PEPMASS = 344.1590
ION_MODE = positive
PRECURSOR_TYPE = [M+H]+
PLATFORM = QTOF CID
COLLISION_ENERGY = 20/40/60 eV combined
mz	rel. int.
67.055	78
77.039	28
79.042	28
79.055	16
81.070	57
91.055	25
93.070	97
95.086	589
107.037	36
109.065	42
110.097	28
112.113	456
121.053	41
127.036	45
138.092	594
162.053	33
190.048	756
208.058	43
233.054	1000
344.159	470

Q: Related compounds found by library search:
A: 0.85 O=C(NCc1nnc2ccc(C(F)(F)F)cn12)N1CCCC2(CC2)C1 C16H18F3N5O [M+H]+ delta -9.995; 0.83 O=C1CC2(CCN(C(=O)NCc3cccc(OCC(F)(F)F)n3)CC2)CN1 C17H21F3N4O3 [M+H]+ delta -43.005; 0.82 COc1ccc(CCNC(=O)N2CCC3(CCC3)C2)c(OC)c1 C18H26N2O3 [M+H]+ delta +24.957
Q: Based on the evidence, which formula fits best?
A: C16H20F3N3O2
Q: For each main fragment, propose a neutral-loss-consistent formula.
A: 233.054 C9H8F3N2O2+; 190.048 C8H7F3NO+; 138.092 C8H12NO+; 112.113 C7H14N+; 95.086 C7H11+
Q: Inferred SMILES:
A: c1(OCC(F)(F)F)cccc(CNC(=O)N2CCC3CCCC32)n1
